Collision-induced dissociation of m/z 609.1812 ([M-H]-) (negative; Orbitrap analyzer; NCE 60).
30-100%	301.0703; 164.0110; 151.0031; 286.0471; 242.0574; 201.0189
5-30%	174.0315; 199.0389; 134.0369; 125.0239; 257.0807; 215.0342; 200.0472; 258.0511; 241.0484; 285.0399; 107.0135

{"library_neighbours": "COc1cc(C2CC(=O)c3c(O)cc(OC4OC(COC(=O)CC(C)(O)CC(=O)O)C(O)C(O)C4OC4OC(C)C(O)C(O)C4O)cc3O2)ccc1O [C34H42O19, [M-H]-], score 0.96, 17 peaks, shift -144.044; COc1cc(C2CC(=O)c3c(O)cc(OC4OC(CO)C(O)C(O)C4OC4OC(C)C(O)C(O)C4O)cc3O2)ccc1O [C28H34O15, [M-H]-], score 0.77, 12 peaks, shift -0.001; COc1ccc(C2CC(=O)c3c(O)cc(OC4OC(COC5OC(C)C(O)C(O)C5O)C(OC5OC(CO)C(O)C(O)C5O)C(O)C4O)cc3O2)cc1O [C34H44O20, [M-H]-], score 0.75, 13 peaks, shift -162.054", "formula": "C28H34O15", "fragments": "301.0703 C16H13O6-; 286.0471 C15H10O6-; 242.0574 C14H10O4-; 164.0110 C8H4O4-; 151.0031 C7H3O4-", "class": "Flavonoids / Flavonoid glycosides", "np_class": "Shikimates and Phenylpropanoids / Flavonoids / Flavanones", "name": "Neohesperidin", "smiles": "O(C)c1ccc(C2CC(=O)c3c(O)cc(OC4OC(CO)C(O)C(O)C4OC4OC(C)C(O)C(O)C4O)cc3O2)cc1O"}
